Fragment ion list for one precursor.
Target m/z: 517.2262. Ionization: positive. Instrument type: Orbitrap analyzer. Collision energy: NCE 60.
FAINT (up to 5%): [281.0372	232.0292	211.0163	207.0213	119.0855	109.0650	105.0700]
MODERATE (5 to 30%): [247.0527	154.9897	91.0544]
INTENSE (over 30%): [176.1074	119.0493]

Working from [M+H]+: M = 517.2262 - 1.0073 = 516.2189 Da.
My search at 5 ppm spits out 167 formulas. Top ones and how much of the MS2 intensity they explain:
C27H34FN2O5P 0.0 ppm, 100%
C19H30F2N10O3S -0.4 ppm, 100%
C28H34ClFN2O4 -0.4 ppm, 100%
C26H30F2N4O5 +1.0 ppm, 100%
C31H33ClN2O3 +1.8 ppm, 100%
C31H33ClN2O3 and C26H30F2N4O5 explain the fragments about equally well. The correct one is C31H33ClN2O3 (+1.8 ppm, RDBE 16).
Peak-by-peak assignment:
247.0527 C14H12ClO2+, loss of C17H22N2O
176.1074 C11H14NO+, loss of C20H20ClNO2
119.0493 C8H7O+, loss of C23H27ClN2O2
91.0544 C7H7+, loss of C24H27ClN2O3; benzyl/tropylium
Substructure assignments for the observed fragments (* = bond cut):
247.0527 *Cc1c(C(*)C(C)C)oc2cc(Cl)ccc2c1=O
176.1074 *CCCN(*)C(=O)c1ccc(C)cc1
119.0493 *C(=O)c1ccc(C)cc1
Can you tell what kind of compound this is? Homoisoflavonoids / Homoisoflavones
Match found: C31H33ClN2O3 / Cc1ccc(C(=O)N(CCCN)C(c2oc3cc(Cl)ccc3c(=O)c2Cc2ccccc2)C(C)C)cc1
